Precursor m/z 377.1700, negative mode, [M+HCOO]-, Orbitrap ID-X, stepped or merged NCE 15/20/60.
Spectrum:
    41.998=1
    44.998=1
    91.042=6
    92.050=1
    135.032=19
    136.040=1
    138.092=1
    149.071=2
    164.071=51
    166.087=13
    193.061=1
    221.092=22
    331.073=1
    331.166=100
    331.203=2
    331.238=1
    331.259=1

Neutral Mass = 332.1736
Precursor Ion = C19H25N2O6-
Fragments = 331.166 C18H23N2O4-, 221.092 C11H13N2O3-, 164.071 C9H10NO2-
Neutral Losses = CH2O2 (formic acid from the adduct) to 331.166
Formula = C18H24N2O4
Rdbe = 8
Groups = ester, amide, benzene ring
Smiles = CCOC(=O)c1cccc(NC(=O)CNC(=O)C2CCCCC2)c1
